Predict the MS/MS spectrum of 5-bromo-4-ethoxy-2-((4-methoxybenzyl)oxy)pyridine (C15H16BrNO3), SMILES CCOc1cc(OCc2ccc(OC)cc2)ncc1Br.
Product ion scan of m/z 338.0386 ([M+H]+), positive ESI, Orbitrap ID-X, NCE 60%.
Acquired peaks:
m_z=121.064; intensity=100; ann=C8H9O+
m_z=78.046; intensity=10; ann=C6H6+
m_z=91.054; intensity=7; ann=C7H7+
m_z=95.049; intensity=6; ann=C6H7O+
